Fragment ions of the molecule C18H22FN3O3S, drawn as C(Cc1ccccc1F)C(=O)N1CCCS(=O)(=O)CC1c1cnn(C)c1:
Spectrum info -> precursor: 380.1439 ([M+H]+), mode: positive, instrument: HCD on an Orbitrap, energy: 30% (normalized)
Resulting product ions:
Intense: 230.096, 213.069, 123.060
Moderate: 380.143, 175.053, 148.042, 122.027, 109.076
Faint: 208.113, 171.022, 151.055, 83.060, 56.049
